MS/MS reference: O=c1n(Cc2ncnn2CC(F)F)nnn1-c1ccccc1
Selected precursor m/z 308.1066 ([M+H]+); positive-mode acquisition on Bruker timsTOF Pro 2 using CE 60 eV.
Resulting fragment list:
65.020 = 0.035 [C2H3F2+]
70.041 = 0.166 [C2H4N3+]
77.039 = 0.097 [C6H5+]
83.048 = 0.040
87.036 = 1.000
90.034 = 0.027
92.050 = 0.226
93.035 = 0.032
94.040 = 0.030 [C4H4N3+]
114.046 = 0.055 [C4H5FN3+]
119.036 = 0.027
119.061 = 0.175
134.052 = 0.204 [C4H6F2N3+]
146.053 = 0.557 [C5H6F2N3+]
155.032 = 0.032
189.058 = 0.030
CCS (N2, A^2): 167.2
